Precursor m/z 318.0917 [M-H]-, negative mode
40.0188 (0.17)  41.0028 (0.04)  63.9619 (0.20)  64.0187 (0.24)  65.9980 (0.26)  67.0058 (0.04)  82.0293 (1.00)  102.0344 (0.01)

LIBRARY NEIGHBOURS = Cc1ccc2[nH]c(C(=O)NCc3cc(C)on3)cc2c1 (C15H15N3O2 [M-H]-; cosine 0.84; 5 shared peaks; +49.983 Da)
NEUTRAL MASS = 319.0991
FORMULA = C15H17N3O3S
SMILES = CCCN(Cc1ccc(C#N)cc1)S(=O)(=O)Cc1ccno1
INSTRUMENT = Orbitrap ID-X
COLLISION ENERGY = NCE 60%
